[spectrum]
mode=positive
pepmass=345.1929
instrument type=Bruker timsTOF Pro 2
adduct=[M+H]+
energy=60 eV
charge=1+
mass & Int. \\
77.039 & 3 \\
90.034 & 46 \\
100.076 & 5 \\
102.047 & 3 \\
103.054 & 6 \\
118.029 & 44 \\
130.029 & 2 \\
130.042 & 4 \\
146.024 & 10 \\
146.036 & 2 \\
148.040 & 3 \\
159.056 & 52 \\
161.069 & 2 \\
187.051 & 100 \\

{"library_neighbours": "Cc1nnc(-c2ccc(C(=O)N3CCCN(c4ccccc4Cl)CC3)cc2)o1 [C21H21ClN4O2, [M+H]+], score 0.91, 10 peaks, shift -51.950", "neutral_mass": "344.1848", "candidate_formulas": "C17H32Cl2F2 (+2.1 ppm), C18H24N4O3 (+2.3 ppm), C14H29FO8 (+2.8 ppm), C12H25N8O2P (+5.3 ppm), C13H30FN2O5P (-5.8 ppm); 41 CHNOPSFCl formulas within 10 ppm", "formula": "C18H24N4O3", "smiles": "Cc1nnc(-c2cccc(C(=O)NC(C)CCN3CCOCC3)c2)o1"}
